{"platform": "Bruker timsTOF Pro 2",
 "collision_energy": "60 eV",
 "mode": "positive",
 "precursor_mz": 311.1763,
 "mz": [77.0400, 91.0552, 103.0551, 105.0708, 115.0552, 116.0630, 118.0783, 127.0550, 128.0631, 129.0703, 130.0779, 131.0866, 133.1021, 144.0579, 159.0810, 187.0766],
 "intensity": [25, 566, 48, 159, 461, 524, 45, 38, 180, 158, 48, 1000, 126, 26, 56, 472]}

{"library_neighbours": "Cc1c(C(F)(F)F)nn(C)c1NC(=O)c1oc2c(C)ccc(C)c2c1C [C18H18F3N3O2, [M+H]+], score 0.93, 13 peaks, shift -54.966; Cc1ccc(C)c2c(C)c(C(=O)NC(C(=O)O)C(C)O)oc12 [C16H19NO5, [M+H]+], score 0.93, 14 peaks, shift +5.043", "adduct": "[M+H]+", "candidate_formulas": "C19H22N2O2 (+2.9 ppm), C9H23FN8OS (-3.0 ppm), C16H26N2O2S (-8.0 ppm), C16H23F5 (-9.6 ppm); 25 CHNOPSFCl formulas within 10 ppm", "formula": "C19H22N2O2", "fragments": "131.0866 C10H11+; 116.0630 C9H8+; 91.0552 C7H7+", "smiles": "C(=O)(NC1CCC(CC#N)C1)c1oc2c(C)ccc(C)c2c1C"}
